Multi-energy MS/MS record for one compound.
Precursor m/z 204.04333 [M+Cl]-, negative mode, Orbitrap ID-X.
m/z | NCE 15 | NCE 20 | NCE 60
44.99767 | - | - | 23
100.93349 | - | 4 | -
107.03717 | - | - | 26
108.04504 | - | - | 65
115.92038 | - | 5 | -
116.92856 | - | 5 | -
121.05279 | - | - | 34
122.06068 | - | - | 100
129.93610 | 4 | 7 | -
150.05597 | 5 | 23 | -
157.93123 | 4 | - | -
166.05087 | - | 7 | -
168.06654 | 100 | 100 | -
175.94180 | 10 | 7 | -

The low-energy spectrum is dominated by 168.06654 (C8H10NO3-), the high-energy spectrum by 122.06068 (C7H8NO-).
Fragments	168.06654 C8H10NO3-, 150.05597 C8H8NO2-, 122.06068 C7H8NO-, 121.05279 C7H7NO-, 108.04504 C6H6NO-, 107.03717 C6H5NO-
Formula	C8H11NO3
Class	Pyridoxines
Np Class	Alkaloids > Nicotinic acid alkaloids
Name	pyridoxine
Smiles	Cc1ncc(CO)c(CO)c1O
